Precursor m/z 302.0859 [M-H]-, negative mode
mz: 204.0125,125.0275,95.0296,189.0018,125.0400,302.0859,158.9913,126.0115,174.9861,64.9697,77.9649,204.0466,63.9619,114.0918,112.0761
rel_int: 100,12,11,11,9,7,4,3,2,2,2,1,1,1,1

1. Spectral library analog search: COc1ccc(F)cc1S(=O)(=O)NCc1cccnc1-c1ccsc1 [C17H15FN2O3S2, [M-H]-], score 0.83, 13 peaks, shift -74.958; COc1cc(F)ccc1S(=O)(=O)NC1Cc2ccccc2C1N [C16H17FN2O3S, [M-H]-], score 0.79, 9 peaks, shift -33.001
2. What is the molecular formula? C13H18FNO4S
3. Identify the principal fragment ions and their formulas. 95.0296 C6H4F-
4. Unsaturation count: 5
5. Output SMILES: COc1ccc(F)cc1S(=O)(=O)NCC1(O)CCCC1
6. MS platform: Orbitrap ID-X
7. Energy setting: NCE 45
